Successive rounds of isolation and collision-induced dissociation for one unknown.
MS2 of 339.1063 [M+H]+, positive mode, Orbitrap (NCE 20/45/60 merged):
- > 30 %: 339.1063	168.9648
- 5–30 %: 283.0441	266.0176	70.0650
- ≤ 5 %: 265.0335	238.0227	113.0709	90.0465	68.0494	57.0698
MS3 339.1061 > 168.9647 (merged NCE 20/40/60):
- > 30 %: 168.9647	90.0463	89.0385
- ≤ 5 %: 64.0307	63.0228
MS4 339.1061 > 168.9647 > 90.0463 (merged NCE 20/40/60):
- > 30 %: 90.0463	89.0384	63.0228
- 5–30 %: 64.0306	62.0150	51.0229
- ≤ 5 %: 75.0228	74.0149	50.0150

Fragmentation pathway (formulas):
C16H24BrN2O+ -(C9H18N2O)-> C7H6Br+ -(Br)-> C7H6+
Which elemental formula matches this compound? C16H23BrN2O. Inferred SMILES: CC(C)(C)NC(=O)C1CCN(Cc2ccccc2Br)C1.
